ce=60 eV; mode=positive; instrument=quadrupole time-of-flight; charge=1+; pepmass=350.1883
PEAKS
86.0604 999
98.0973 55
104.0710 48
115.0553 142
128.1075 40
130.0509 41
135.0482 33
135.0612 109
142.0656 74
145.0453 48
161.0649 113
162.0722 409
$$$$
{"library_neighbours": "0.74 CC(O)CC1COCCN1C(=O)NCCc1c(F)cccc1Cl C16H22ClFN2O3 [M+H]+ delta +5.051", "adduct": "[M+H]+", "formula": "C18H24FN3O3", "groups": "alcohol, urea, benzene ring, indole, morpholine, aryl fluoride", "smiles": "c1cc(F)cc2[nH]cc(CCNC(=O)N3CCOCC3CC(C)O)c12", "name": "N-[2-(6-fluoro-1H-indol-3-yl)ethyl]-3-(2-hydroxypropyl)morpholine-4-carboxamide"}
